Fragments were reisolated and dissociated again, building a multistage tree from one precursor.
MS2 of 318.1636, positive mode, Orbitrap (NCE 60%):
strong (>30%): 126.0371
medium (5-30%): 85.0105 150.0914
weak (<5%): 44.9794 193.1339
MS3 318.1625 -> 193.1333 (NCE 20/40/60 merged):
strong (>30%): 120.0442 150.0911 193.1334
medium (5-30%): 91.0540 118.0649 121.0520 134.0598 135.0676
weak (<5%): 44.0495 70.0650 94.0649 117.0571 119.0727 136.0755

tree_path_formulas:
C17H24N3OS+ -(C6H7NS)-> C11H17N2O+
1. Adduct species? [M+H]+
2. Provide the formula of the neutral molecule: C17H23N3OS
3. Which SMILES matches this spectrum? COc1ccccc1N1CCN(Cc2sc(C)nc2C)CC1
4. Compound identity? 1-[(2,4-dimethyl-1,3-thiazol-5-yl)methyl]-4-(2-methoxyphenyl)piperazine
